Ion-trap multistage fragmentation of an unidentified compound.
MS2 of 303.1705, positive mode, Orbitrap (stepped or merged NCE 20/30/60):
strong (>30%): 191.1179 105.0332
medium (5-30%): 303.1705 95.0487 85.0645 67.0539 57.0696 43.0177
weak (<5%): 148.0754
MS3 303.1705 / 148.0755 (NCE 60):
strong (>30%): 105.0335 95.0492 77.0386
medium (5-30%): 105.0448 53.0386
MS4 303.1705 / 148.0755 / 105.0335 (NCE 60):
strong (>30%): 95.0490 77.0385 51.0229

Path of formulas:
C17H23N2O3+, minus C8H13NO2 gives C9H10NO+, minus C2H5N gives C7H5O+
Question: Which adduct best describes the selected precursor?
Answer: [M+H]+
Question: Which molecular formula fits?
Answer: C17H22N2O3
Question: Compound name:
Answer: 1-benzoyl-4-(oxane-4-carbonyl)piperazine
Question: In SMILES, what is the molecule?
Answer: O=C(c1ccccc1)N1CCN(C(=O)C2CCOCC2)CC1
